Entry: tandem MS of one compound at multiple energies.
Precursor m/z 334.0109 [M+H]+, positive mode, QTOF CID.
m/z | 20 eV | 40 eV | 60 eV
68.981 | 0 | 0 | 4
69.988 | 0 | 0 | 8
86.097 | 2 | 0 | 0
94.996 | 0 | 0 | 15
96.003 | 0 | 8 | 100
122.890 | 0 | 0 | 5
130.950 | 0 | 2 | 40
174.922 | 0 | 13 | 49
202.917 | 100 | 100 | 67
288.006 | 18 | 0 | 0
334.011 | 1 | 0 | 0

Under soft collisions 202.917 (C6H4BrOS+) leads; under hard collisions 96.003 (C5H4S+) leads.
1. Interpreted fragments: 288.006 C11H15BrNOS+, 202.917 C6H4BrOS+, 174.922 C5H4BrS+, 96.003 C5H4S+, 94.996 C5H3S+
2. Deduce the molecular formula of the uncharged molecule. C12H16BrNO3S
3. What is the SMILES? OC(=O)C(NC(=O)c1cc(C)sc1Br)C(C)CC
4. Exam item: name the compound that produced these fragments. (2S,3S)-2-[(2-bromo-5-methylthiophen-3-yl)formamido]-3-methylpentanoic acid
